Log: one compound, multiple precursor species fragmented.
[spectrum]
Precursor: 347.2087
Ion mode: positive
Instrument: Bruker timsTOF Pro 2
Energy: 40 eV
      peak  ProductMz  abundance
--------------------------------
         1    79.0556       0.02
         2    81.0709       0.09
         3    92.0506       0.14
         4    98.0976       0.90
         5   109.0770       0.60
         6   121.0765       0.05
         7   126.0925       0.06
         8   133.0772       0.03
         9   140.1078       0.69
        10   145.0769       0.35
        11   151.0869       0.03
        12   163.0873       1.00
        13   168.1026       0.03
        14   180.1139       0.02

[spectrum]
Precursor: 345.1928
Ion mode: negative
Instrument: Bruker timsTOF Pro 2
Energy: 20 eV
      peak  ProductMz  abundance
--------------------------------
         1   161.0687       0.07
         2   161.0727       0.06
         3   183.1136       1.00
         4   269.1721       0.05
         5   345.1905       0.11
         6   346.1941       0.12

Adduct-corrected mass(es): 346.2014 from 347.2087 as [M+H]+, 346.2001 from 345.1928 as [M-H]-.
Molecular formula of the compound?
C18H26N4O3
Which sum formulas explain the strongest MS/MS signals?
from the [M-H]- precursor, 183.1136 C9H15N2O2-; 161.0727 C9H9N2O-
SMILES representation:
CC(=O)NC(C(=O)NCCC(=O)Nc1cccc(C)n1)C1CCCC1
